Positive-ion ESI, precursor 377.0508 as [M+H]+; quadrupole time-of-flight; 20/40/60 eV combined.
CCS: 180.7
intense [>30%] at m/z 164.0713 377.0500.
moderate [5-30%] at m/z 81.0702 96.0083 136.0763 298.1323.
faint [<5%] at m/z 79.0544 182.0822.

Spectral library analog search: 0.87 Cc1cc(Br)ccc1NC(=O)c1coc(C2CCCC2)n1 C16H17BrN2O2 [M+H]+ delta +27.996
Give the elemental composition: C17H17BrN2O3
Key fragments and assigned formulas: 164.0713 C9H10NO2+, 136.0763 C8H10NO+, 96.0083 C4H2NO2+
Deduced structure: O=C(c1coc(C2CCCC2)n1)N1CCOc2ccc(Br)cc21
